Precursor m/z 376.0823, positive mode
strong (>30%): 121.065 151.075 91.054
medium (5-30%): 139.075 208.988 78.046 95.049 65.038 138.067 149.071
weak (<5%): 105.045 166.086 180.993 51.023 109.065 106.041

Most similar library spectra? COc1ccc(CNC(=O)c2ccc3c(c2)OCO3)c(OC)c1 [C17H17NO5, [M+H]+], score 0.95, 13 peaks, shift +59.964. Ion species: [M+H]+. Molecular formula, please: C16H16F3NO4S. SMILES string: COc1ccc(CN[S+]([O-])c2ccc(OC(F)(F)F)cc2)c(OC)c1. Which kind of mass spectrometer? Orbitrap ID-X. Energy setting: NCE 60.
